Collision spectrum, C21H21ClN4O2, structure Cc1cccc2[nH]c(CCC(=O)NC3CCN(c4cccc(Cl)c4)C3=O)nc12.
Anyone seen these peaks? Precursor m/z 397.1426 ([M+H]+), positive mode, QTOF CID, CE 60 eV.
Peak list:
30-100% | 145.0767
5-30% | 159.0925	187.0872
0-5% | 106.0656	118.0657	140.0267
CCS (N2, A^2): 192.3
